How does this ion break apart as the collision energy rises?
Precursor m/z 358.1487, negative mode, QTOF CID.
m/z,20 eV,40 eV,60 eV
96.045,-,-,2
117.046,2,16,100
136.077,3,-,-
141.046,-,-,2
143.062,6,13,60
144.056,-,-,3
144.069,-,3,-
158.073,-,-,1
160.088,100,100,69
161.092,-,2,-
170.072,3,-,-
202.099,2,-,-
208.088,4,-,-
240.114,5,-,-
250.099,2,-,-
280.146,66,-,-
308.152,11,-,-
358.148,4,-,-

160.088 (C9H10N3-) dominates at low energy and 117.046 (C7H5N2-) at high energy.
Question: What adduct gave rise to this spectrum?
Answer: [M-H]-
Question: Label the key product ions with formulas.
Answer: 308.152 C17H18N5O-, 280.146 C17H18N3O-, 160.088 C9H10N3-, 143.062 C9H7N2-, 117.046 C7H5N2-
Question: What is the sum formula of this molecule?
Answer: C18H19F2N5O
Question: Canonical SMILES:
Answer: c1cccc2nc(C(C)NC(=O)CCC3(CCC#C)N=N3)n(C(F)F)c12
